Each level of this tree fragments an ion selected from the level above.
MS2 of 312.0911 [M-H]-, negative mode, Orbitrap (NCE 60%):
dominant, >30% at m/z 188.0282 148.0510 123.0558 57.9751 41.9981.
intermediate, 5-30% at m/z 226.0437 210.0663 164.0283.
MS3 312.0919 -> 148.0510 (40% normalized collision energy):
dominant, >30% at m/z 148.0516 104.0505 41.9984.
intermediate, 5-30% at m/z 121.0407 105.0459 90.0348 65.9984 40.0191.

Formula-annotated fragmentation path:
C15H14N5OS- -(C8H8N2S)-> C7H6N3O-
{"formula": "C15H15N5OS", "smiles": "Cc1nc2c(c(=O)[nH]1)CN(c1ncnc3sc(C)c(C)c13)C2"}
